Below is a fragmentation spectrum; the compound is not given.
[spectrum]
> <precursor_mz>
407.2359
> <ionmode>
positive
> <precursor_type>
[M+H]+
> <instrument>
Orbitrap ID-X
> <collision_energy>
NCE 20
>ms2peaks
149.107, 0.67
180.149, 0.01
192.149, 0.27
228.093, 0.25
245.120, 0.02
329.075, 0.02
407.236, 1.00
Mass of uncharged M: 406.2281. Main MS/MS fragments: 228.093 C13H11FN3+; 192.149 C11H18N3+; 149.107 C9H13N2+. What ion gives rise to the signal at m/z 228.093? C13H11FN3+. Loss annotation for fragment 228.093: C10H17N3. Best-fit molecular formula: C23H27FN6. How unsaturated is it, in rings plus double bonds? 13. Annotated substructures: tertiary amine, aniline nitrogen, benzene ring, pyrazole, aryl fluoride. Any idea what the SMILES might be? CN(Cc1c2c(nn1C)CCCC2)C1CN(c2ccc(-c3ccc(F)cc3)nn2)C1.
